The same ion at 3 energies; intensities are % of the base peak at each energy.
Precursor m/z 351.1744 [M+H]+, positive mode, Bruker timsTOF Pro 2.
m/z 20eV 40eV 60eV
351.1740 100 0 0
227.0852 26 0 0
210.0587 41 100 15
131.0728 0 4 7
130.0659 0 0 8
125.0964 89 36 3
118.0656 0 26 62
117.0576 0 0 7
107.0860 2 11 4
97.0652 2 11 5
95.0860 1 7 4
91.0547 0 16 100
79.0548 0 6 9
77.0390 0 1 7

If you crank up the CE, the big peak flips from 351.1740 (C18H27N2O3S+) to 91.0547 (C7H7+).
Which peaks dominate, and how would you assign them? 227.0852 C10H15N2O2S+; 210.0587 C10H12NO2S+; 125.0964 C8H13O+; 118.0656 C8H8N+; 107.0860 C8H11+; 97.0652 C6H9O+; 91.0547 C7H7+. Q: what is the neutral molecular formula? C18H26N2O3S. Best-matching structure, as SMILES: CC1(C)C(NCc2cccc(N3CCCS3(=O)=O)c2)C2CCOC21.
